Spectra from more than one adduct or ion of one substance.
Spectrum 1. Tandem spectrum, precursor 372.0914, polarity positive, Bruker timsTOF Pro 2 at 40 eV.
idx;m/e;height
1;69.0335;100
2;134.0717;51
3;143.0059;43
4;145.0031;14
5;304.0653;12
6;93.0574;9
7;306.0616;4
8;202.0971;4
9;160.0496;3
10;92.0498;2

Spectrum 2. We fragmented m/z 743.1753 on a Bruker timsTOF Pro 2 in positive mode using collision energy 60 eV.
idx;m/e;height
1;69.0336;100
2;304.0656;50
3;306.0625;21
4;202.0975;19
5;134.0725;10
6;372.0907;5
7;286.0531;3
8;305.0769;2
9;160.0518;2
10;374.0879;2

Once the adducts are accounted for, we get 371.0841 from 372.0914 as [M+H]+, 371.0840 from 743.1753 as [2M+H]+.
Neutral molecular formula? C19H15ClFN3O2. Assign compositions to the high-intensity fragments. from the [M+H]+ precursor, 304.0653 C15H12ClFN3O+; 202.0971 C11H12N3O+; 143.0059 C7H5ClF+; 134.0717 C7H8N3+; 93.0574 C6H7N+. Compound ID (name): 2-(2-chloro-6-fluorophenyl)-N-[3-(5-cyclopropyl-1,2,4-oxadiazol-3-yl)phenyl]acetamide. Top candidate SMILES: O=C(Cc1c(F)cccc1Cl)Nc1cccc(-c2noc(C3CC3)n2)c1.
